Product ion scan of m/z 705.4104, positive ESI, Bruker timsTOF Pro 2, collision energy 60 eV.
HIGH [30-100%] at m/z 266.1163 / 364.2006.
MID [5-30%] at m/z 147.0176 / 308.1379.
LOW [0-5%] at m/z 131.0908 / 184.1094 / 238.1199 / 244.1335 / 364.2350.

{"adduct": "[2M+Na]+", "formula": "C20H27N3O2", "rdbe": "9", "smiles": "C1Cc2ccccc2CC1N(C)C(=O)CCc1nc(C(C)(C)C)no1"}
